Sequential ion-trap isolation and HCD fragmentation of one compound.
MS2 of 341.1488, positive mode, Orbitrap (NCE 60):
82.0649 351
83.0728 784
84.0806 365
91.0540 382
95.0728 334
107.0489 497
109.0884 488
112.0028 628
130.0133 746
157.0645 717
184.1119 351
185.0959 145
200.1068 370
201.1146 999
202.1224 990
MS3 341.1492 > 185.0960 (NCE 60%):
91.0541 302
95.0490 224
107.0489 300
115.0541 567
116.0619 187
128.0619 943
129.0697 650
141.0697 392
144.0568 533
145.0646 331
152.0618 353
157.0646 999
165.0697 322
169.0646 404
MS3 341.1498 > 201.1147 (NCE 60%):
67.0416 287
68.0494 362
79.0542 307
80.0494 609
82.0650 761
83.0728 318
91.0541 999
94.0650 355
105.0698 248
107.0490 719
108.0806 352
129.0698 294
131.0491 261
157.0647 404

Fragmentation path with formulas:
C19H21N2O4+ -(C6H8N2O3)-> C13H13O+
C19H21N2O4+ -(C6H6NO3)-> C13H15NO+
- What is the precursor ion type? [M+H]+
- Formula: C19H20N2O4
- Structure, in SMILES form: O=C(c1coc(OCC)n1)N1CCCC2(C=Cc3ccccc3O2)C1
